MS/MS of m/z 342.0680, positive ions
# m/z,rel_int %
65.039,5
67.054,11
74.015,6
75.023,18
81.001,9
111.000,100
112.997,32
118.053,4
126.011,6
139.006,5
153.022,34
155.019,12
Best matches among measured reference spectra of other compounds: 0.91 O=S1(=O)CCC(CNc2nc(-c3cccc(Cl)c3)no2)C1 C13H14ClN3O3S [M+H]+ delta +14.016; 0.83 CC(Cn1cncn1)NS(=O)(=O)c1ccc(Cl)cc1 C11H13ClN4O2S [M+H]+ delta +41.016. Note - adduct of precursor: [M+H]+. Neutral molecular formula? C14H16ClN3O3S. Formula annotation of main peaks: 153.022 C7H6ClN2+; 111.000 C6H4Cl+; 81.001 CH5O2S+; 75.023 C6H3+; 67.054 C5H7+. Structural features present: sulfone, benzene ring, aryl chloride. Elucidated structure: n1c(-c2ccc(Cl)cc2)noc1NCC1(CS(C)(=O)=O)CC1. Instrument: Bruker timsTOF Pro 2. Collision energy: 60 eV. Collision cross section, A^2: 175.8.
